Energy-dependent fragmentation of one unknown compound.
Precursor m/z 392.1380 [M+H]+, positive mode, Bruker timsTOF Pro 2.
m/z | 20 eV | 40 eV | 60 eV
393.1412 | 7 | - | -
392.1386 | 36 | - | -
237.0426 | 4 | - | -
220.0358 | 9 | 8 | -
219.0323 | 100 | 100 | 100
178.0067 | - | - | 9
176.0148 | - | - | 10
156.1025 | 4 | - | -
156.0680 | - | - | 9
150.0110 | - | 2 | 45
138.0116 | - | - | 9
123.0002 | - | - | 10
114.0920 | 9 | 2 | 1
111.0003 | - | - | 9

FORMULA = C19H22ClN3O4
SMILES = Cc1nn(-c2ccc(Cl)cc2)cc1C(=O)N(CCC(=O)O)CC1CCCO1
